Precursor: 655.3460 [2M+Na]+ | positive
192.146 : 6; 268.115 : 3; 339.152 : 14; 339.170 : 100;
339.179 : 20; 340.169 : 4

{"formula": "C18H24N2O3", "instrument": "Bruker timsTOF Pro 2", "collision_energy": "40 eV", "ccs": "253.2"}
